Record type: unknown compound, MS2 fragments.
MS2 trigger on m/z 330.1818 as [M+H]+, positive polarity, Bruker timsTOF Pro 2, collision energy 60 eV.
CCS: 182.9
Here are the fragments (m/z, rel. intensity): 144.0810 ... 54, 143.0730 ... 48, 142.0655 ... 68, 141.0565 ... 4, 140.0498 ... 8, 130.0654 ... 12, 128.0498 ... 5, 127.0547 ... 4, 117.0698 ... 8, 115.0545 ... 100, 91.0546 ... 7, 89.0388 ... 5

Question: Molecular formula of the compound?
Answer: C18H23N3O3
Question: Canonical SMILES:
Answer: COC(OC)C(=O)N1CCN(Cc2cnc3ccccc3c2)CC1
